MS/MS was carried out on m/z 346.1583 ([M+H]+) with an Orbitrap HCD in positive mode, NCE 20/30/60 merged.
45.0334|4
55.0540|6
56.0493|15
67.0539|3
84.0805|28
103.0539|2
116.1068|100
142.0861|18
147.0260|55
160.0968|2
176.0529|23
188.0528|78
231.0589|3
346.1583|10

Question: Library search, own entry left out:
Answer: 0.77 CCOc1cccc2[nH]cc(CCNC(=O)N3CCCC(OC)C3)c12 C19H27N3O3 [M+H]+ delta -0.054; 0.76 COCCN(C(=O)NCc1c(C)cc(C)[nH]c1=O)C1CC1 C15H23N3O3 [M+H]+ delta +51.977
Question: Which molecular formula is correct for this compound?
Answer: C18H23N3O2S
Question: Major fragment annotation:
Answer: 188.0528 C11H10NS+; 116.1068 C6H14NO+; 84.0805 C5H10N+
Question: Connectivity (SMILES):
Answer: COCC1CCN(C(=O)NCc2ccc(-c3csc(C)n3)cc2)C1
